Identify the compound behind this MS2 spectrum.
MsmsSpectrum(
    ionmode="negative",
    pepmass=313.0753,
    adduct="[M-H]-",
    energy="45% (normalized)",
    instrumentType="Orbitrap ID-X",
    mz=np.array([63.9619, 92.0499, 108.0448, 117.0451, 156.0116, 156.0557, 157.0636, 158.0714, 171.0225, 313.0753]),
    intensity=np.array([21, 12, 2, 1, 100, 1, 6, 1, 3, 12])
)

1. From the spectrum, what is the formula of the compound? C15H14N4O2S
2. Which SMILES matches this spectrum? c1(N)ccc(S(=O)(=O)Nc2ccnn2-c2ccccc2)cc1
3. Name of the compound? sulfaphenazole
